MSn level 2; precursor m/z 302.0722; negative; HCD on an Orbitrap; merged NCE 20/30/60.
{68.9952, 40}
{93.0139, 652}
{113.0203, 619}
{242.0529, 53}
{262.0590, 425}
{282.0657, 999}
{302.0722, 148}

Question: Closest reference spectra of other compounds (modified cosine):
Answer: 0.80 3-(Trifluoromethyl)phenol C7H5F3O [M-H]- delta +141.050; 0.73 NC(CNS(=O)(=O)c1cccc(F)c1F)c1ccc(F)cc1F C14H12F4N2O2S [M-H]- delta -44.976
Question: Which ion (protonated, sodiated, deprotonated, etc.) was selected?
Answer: [M-H]-
Question: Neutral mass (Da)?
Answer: 303.0795
Question: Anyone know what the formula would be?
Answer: C13H10F5N3
Question: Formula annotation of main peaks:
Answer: 282.0657 C13H8F4N3-, 262.0590 C13H7F3N3-, 242.0529 C13H6F2N3-, 113.0203 C6H3F2-, 93.0139 C6H2F-
Question: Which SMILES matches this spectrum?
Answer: Cc1nc(NCc2c(F)cccc2F)cc(C(F)(F)F)n1
